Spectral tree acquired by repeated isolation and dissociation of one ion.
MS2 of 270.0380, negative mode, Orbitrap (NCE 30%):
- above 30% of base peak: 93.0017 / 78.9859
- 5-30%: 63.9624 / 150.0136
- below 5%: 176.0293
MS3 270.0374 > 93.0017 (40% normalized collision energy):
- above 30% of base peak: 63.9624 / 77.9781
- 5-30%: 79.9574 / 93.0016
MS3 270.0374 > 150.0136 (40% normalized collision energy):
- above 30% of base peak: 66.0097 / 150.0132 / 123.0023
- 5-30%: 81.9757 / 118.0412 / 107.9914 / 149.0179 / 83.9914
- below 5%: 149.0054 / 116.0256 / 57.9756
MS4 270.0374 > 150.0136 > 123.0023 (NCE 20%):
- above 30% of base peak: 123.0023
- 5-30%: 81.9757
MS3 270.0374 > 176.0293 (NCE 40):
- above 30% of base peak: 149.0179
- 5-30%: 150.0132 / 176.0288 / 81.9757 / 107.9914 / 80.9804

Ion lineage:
C10H12N3O2S2- -(C8H7N3S)-> C2H5O2S-
C10H12N3O2S2- -(C4H8O2S)-> C6H4N3S- -(CHN)-> C5H3N2S-
C10H12N3O2S2- -(C2H6O2S)-> C8H6N3S-
Q: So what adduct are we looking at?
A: [M-H]-
Q: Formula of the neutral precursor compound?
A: C10H13N3O2S2
Q: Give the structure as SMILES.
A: CC(CS(C)(=O)=O)Nc1ncnc2ccsc12
